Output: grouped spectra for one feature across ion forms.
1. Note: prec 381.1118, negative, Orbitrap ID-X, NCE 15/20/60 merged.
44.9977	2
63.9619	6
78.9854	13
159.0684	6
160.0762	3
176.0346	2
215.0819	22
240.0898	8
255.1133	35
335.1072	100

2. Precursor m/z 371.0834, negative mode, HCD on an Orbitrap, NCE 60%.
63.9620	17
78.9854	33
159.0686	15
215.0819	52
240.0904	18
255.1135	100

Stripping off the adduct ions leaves 336.1136 from 381.1118 as [M+HCOO]-; 336.1140 from 371.0834 as [M+Cl]-.
FORMULA: C16H20N2O4S
FRAGMENTS: from the [M+Cl]- precursor, 255.1135 C15H15N2O2-; 240.0904 C14H12N2O2-; 215.0819 C12H11N2O2-; 78.9854 CH3O2S-; 63.9620 O2S-
SMILES: CC1(C)C(=O)Nc2ccc(C(=O)N3CCC(S(C)(=O)=O)C3)cc21
